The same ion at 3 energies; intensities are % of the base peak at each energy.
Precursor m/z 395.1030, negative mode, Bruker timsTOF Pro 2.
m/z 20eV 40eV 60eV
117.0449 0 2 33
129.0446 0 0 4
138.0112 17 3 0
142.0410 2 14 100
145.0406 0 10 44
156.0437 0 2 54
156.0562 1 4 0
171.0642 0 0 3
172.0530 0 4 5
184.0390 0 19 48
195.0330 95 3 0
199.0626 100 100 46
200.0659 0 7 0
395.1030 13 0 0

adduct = [M-H]-
fragments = 199.0626 C10H7N4O-; 195.0330 C9H8ClN2O-; 145.0406 C8H5N2O-; 138.0112 C7H5ClN-; 117.0449 C7H5N2-
formula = C19H17ClN6O2
smiles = CNC(=O)c1ccc(NCc2nnc3n(C)c(=O)c4ccccc4n23)cc1Cl
